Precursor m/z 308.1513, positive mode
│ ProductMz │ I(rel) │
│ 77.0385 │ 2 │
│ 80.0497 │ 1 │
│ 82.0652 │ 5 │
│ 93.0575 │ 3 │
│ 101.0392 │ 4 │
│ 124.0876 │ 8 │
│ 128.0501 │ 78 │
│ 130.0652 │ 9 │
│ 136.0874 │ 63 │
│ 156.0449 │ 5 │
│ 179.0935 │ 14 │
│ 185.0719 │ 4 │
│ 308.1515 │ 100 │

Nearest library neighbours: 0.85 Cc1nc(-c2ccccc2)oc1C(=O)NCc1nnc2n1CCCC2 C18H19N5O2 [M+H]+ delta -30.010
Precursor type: [M+H]+
Based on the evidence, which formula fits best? C17H17N5O
SMILES: c12ccccc1c(C(=O)NCc1nnc3n1CCCC3)ncc2
Instrument: Bruker timsTOF Pro 2
Which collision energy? 20/40/60 eV combined
CCS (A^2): 175.8
